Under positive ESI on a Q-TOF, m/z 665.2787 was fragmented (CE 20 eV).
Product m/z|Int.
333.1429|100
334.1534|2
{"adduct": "[2M+H]+", "formula": "C15H19F3N2O3"}
